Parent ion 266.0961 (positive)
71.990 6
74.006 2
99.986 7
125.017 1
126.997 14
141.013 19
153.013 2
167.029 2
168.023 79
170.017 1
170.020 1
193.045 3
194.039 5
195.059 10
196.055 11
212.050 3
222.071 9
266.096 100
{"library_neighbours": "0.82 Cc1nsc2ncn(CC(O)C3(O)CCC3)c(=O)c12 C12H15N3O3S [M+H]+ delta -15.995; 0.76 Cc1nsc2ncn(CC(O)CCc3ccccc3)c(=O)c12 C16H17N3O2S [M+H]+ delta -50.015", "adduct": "[M+H]+", "formula": "C12H15N3O2S", "fragments": "222.071 C10H12N3OS+, 196.055 C8H10N3OS+, 194.039 C8H8N3OS+, 168.023 C6H6N3OS+", "smiles": "Cc1nsc2ncn(CCOCC3CC3)c(=O)c12", "instrument": "Bruker timsTOF Pro 2", "collision_energy": "20/40/60 eV combined", "ccs": "160.1"}
